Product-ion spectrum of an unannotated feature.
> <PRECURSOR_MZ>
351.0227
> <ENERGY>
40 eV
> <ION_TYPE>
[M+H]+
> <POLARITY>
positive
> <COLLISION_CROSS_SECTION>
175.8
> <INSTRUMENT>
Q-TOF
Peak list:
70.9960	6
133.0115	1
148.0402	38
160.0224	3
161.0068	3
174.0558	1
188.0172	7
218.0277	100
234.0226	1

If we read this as [M+H]+, the neutral should be 351.0227 - 1.0073 = 350.0154 Da.
Of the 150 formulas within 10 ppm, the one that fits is C13H10N4O4S2 (+3.1 ppm, RDBE 11).
Product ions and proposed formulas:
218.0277 C11H8NO2S+, loss of C2H3N3O2S
188.0172 C10H6NOS+, loss of C3H5N3O3S
Parts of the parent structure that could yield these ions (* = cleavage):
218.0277 *Cc1csc(-c2ccc3c(c2)OCO3)n1
Pretty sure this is c1cc2c(cc1-c1nc(CS(=O)(=O)c3nnc[nH]3)cs1)OCO2 - formula checks out as C13H10N4O4S2.
